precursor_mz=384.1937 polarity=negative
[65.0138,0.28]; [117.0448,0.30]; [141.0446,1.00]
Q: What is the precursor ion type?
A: [M-H]-
Q: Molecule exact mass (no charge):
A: 385.2015
Q: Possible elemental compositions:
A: C16H30F3N3O2S (-0.3 ppm), C22H23N7 (-1.3 ppm), C18H34ClF2NOS (-2.1 ppm), C11H28FN9O3S (-2.6 ppm); 31 CHNOPSFCl formulas within 5 ppm
Q: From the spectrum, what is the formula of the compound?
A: C22H23N7
Q: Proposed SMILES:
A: CN1CCN(c2nc(Nc3ccccc3)c3cnn(-c4ccccc4)c3n2)CC1
Q: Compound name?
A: 6-(4-methylpiperazin-1-yl)-N,1-diphenyl-1H-pyrazolo[3,4-d]pyrimidin-4-amine
Q: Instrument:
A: Orbitrap ID-X
Q: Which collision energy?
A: NCE 60
